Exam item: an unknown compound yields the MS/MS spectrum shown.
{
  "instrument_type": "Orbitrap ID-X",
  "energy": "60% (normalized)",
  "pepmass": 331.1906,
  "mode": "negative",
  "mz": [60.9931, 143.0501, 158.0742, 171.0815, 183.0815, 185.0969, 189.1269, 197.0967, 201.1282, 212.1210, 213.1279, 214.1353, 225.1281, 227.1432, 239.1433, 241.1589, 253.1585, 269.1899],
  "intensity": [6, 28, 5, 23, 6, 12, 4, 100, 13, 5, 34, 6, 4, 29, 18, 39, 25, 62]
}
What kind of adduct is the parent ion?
[M-H]-
What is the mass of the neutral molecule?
332.1988
Parent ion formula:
C20H27O4-
What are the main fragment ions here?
269.1899 C19H25O-, 253.1585 C18H21O-, 241.1589 C17H21O-, 227.1432 C16H19O-, 213.1279 C15H17O-, 197.0967 C14H13O-, 171.0815 C12H11O-, 143.0501 C10H7O-
What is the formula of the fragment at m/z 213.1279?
C15H17O-
Anyone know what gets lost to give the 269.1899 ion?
CH2O3
Elemental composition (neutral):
C20H28O4
Ring/double-bond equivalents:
7
Based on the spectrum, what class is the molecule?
Benzenoids > Phenanthrenes and derivatives > Hydrophenanthrenes
NP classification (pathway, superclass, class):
Terpenoids / Diterpenoids / Pimarane and Isopimarane diterpenoids
What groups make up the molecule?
carboxylic acid; ketone; alcohol
2D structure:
C1CC(C)(C=C)C=C2C(=O)CC3C(C)(C)CCCC3(C(=O)O)C12O
What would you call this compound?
sphaeropsidin C
